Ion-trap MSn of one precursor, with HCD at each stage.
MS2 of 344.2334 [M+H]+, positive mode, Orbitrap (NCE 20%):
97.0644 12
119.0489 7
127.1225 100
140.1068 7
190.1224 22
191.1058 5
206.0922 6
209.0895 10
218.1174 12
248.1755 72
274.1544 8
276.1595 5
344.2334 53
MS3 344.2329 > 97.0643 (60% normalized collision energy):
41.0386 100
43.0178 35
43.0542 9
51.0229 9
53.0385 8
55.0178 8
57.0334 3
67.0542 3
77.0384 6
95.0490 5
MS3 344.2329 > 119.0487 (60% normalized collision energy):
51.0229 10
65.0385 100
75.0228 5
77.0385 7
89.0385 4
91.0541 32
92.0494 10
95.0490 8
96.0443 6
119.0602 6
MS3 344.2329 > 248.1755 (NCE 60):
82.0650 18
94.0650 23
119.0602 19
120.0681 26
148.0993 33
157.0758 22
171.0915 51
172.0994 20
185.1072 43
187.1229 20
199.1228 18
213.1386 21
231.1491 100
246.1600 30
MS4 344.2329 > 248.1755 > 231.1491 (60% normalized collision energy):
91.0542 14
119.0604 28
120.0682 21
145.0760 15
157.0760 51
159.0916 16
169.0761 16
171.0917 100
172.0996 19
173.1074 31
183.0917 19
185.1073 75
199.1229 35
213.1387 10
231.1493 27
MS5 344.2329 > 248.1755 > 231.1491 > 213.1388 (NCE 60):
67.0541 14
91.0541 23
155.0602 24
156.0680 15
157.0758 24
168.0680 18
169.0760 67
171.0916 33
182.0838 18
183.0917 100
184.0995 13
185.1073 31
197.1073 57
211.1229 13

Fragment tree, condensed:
C20H30N3O2+ -(C14H21N3O)-> C6H9O+
C20H30N3O2+ -(C12H23N3O)-> C8H7O+
C20H30N3O2+ -(C6H8O)-> C14H22N3O+ -(H3N)-> C14H19N2O+ -(H2O)-> C14H17N2+
Formula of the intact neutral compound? C20H29N3O2. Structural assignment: CC1(C)CC1C(=O)N1CCC(c2nccc(C3CCOCC3)n2)CC1.
